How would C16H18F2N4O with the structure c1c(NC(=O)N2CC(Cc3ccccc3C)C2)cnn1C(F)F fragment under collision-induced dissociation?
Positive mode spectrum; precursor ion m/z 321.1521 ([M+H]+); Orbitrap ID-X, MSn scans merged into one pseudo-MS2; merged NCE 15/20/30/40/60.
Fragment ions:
intense: 105.0699; 130.0779; 145.1010; 321.1522
moderate: 87.0353; 117.0700; 134.0521; 143.0855
